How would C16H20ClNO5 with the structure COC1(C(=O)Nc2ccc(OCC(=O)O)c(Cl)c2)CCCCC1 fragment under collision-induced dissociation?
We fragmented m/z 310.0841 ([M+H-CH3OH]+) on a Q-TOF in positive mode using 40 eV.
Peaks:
w below 5% | 109.0659 [C7H9O+], 127.0193
m 5-30% | 79.0547 [C6H7+], 81.0699 [C6H9+], 92.0627 [C7H8+], 126.0111 [C6H5ClN+], 148.0752, 156.0190, 200.0106 [C8H7ClNO3+], 212.0134, 238.9810
s above 30% of base peak | 142.0058 [C6H5ClNO+]
Ion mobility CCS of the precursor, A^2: 176.1
